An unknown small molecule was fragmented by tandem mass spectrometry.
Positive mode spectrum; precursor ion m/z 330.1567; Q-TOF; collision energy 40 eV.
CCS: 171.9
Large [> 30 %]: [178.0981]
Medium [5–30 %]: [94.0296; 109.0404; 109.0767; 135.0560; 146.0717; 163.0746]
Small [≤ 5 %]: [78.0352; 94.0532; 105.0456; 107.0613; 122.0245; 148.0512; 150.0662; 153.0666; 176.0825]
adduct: [M+H]+
neutral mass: 329.1488
precursor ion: C16H20N5O3+
fragments: 178.0981 C9H12N3O+, 146.0717 C8H8N3+, 135.0560 C7H7N2O+, 109.0767 C6H9N2+, 109.0404 C5H5N2O+
formula: C16H19N5O3
rdbe: 10
groups: amide, methoxy, aniline nitrogen, pyridine, pyrrolidine, pyrimidine
smiles: CNC(=O)c1cc(OC2CCN(c3nccc(OC)n3)C2)ccn1
name: 4-{[1-(4-methoxypyrimidin-2-yl)pyrrolidin-3-yl]oxy}-N-methylpyridine-2-carboxamide
